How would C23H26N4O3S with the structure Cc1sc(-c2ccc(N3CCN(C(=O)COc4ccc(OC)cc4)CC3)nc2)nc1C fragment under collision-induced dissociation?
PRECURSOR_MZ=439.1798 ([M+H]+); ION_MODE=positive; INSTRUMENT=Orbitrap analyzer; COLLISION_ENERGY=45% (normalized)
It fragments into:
strong (>30%): 218.0745 [C11H12N3S+] 230.0746 [C12H12N3S+] 232.0902 [C12H14N3S+]
medium (5-30%): 137.0593 [C8H9O2+] 205.0666 [C10H11N3S+] 206.0745 [C10H12N3S+] 231.0824 248.0850 258.1058 [C14H16N3S+] 273.1169 [C14H17N4S+] 275.1325 [C14H19N4S+]
